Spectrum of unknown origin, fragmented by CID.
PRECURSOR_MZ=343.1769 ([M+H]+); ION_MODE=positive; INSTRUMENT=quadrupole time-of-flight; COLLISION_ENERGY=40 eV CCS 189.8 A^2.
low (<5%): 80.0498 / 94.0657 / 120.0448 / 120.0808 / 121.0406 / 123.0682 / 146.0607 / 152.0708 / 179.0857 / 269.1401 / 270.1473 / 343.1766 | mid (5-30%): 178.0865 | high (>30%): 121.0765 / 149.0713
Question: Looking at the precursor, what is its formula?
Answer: C18H23N4O3+
Question: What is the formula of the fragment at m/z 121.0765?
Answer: C7H9N2+
Question: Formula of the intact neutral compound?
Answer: C18H22N4O3
Question: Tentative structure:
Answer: O(C)C(=O)CC(C)(NC(=O)c1cnn2c1CCCC2)c1ccncc1
